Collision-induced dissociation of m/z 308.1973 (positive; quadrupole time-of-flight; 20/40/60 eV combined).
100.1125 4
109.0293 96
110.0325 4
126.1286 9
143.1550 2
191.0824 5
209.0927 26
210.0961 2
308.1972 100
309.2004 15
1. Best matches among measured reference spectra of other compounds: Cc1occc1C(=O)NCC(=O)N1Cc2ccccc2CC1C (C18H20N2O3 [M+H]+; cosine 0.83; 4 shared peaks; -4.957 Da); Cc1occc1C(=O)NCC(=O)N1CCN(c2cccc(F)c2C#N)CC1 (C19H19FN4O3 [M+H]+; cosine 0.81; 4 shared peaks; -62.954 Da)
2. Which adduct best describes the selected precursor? [M+H]+
3. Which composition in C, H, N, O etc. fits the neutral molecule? C16H25N3O3
4. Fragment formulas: 209.0927 C10H13N2O3+, 191.0824 C10H11N2O2+, 126.1286 C8H16N+, 109.0293 C6H5O2+, 100.1125 C6H14N+
5. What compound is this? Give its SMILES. N1(CCNC(=O)CNC(=O)c2ccoc2C)CCCCC1C
